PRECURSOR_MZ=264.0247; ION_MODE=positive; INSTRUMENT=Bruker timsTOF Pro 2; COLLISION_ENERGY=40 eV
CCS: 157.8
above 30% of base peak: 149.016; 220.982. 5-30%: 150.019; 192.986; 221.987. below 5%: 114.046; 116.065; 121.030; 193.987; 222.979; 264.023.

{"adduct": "[M+H-NH3]+", "neutral_mass": "280.0437", "precursor_ion": "C13H11ClNOS+", "fragments": "220.982 C11H6ClOS+, 192.986 C10H6ClS+", "formula": "C13H13ClN2OS", "groups": "amide; primary amine; benzene ring; thiophene; aryl chloride", "smiles": "NCCNC(=O)c1ccc(-c2ccc(Cl)cc2)s1", "name": "N-(2-aminoethyl)-5-(4-chlorophenyl)thiophene-2-carboxamide"}
